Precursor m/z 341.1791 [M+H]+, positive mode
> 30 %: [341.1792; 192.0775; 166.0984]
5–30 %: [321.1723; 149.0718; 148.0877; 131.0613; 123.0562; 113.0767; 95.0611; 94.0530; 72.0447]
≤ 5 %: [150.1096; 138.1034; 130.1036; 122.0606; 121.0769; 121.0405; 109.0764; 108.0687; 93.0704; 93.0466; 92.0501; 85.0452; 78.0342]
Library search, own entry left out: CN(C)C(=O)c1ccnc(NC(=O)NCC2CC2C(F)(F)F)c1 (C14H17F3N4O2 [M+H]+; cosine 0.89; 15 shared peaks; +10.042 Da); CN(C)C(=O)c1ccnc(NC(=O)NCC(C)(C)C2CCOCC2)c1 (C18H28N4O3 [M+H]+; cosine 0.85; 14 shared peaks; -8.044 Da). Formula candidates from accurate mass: C16H22F2N4O2 (+2.2 ppm), C15H26F2O6 (+6.1 ppm), C18H25FO5 (+9.5 ppm); 42 CHNOPSFCl formulas within 10 ppm. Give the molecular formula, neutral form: C16H22F2N4O2. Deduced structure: CN(C)C(=O)c1ccnc(NC(=O)NCCC2CCC(F)(F)C2)c1. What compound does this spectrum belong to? 2-({[2-(3,3-difluorocyclopentyl)ethyl]carbamoyl}amino)-N,N-dimethylpyridine-4-carboxamide. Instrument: Bruker timsTOF Pro 2. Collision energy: stepped 20/40/60 eV. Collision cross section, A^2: 185.1.
